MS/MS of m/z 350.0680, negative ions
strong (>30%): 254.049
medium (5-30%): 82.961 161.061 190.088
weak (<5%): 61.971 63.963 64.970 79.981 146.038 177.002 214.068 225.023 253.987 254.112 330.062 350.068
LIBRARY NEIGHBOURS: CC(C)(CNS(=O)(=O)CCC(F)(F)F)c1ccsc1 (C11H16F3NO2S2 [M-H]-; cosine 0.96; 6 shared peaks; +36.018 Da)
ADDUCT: [M-H]-
CANDIDATE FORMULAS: C14H16F3NO4S (+0.2 ppm), C8H16ClF2N5O6 (-1.3 ppm), C9H20ClFN3O6P (-2.7 ppm), C15H17F4NS2 (+4.1 ppm); 51 CHNOPSFCl formulas within 5 ppm
FORMULA: C14H16F3NO4S
PRECURSOR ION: C14H15F3NO4S-
FRAGMENTS: 254.049 C11H12NO4S-, 190.088 C11H12NO2-, 161.061 C10H9O2-, 64.970 HO2S-, 63.963 O2S-
GROUPS: methoxy, sulfonamide, benzene ring, furan, trifluoromethyl
SMILES: COC(CNS(=O)(=O)CCC(F)(F)F)c1cc2ccccc2o1
INSTRUMENT: Orbitrap ID-X
COLLISION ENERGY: NCE 20%
